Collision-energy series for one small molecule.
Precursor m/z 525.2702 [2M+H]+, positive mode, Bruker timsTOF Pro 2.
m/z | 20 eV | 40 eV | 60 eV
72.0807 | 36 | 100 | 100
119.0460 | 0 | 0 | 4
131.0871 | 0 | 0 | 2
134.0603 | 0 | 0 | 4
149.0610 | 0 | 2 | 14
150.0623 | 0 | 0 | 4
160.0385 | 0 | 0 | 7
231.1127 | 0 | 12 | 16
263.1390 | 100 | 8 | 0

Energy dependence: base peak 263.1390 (C14H19N2O3+) at low CE -> 72.0807 (C4H10N+) at high CE.
- Which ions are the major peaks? 263.1390 C14H19N2O3+, 231.1127 C13H15N2O2+, 149.0610 C9H9O2+, 72.0807 C4H10N+
- So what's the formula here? C14H18N2O3
- Canonical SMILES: COC(=O)c1cccc(CNC(=O)NC2CC2C)c1
